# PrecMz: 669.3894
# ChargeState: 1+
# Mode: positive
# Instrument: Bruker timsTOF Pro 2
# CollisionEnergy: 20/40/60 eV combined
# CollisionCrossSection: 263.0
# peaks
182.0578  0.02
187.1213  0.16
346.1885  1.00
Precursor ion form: [2M+Na]+
Neutral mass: 323.1998
Composition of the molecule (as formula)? C20H25N3O
Which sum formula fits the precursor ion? C40H50N6NaO2+
For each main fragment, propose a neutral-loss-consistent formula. 346.1885 C20H25N3NaO+; 187.1213 C10H16N2Na+
Elucidated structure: Cc1cccnc1C(NC(=O)NC1Cc2ccccc2C1)C(C)C
